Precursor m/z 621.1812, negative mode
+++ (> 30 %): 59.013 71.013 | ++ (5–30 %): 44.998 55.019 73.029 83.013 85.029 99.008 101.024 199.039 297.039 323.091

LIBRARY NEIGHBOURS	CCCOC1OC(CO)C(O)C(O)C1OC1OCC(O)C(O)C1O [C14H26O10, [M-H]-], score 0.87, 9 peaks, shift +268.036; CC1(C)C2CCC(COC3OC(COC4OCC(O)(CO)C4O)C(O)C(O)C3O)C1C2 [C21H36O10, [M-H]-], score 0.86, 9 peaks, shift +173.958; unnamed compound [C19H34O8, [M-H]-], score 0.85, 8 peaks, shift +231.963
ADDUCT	[M+HCOO]-
FORMULA	C28H32O13
RDBE	13
NAME	Podophyllotoxin 4-O-glucoside
SMILES	COc1cc(C2c3cc4c(cc3C(OC3OC(CO)C(O)C(O)C3O)C3COC(=O)C23)OCO4)cc(OC)c1OC
REPORTED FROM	Sinopodophyllum hexandrum, Linum flavum and others
INSTRUMENT	Orbitrap ID-X
COLLISION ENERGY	NCE 60
